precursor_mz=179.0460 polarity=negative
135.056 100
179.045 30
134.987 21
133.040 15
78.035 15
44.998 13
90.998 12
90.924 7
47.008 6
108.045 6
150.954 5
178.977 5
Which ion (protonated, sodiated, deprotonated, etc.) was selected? [M-H]-
Formula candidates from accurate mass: C6H10F2N2S (0.0 ppm), C8H8N2O3 (-1.2 ppm)
Which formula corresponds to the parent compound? C8H8N2O3
Fragment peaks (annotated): 135.056 C7H7N2O-; 133.040 C7H5N2O-; 108.045 C6H6NO-; 78.035 C5H4N-; 44.998 CHO2-
Count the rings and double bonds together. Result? 6
What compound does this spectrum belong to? Nicotinuric acid
Tentative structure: O=C(O)CNC(=O)c1cccnc1
Instrument: Orbitrap ID-X, MSn scans merged into one pseudo-MS2
Collision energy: NCE 20/30/40/60 merged
